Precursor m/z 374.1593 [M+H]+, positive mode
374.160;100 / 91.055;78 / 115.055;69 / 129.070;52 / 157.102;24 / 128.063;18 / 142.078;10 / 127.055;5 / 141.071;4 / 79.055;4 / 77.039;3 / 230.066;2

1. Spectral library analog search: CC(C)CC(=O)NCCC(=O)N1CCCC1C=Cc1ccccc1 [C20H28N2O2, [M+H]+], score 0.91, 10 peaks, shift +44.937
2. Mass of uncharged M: 373.1514
3. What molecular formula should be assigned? C19H18F3N5
4. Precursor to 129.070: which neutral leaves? C9H10F3N5
5. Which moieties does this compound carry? benzene ring, pyrrolidine, pyrimidine, trifluoromethyl
6. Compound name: 1-[5-methyl-2-(trifluoromethyl)-[1,2,4]triazolo[1,5-a]pyrimidin-7-yl]-2-(2-phenylethenyl)pyrrolidine
7. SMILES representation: Cc1cc(N2CCCC2C=Cc2ccccc2)n2nc(C(F)(F)F)nc2n1
8. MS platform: Bruker timsTOF Pro 2
9. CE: 20/40/60 eV combined
10. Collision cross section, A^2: 191.6
